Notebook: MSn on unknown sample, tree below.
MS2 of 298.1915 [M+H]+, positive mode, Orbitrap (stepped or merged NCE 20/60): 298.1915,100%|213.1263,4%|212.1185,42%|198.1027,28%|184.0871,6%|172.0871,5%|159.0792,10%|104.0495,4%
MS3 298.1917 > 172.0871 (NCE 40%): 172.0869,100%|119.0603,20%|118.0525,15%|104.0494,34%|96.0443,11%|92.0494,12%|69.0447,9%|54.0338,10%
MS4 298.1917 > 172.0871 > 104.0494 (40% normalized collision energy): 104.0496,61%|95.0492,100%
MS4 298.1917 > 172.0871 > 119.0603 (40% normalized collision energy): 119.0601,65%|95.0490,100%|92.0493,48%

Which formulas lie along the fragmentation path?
C18H24N3O+ -(C8H14O)-> C10H10N3+ -(C3H3N)-> C7H7N2+
Which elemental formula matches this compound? C18H23N3O
Structural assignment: c1ccc(-c2nnc3n2CCCCC3C2CCOCC2)cc1
